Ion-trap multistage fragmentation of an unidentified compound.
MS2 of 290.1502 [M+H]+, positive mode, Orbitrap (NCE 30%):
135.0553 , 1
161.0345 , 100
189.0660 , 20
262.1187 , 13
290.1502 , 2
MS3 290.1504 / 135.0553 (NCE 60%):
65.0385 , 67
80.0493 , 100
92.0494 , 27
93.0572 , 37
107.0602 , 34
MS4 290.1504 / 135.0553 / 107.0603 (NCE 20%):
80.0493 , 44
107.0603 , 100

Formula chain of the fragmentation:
C15H20N3O3+, minus C8H13NO2 gives C7H7N2O+, minus CO gives C6H7N2+
{"formula": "C15H19N3O3", "smiles": "C1COC(CNC(=O)c2ccc3nc(OCC)[nH]c3c2)C1"}
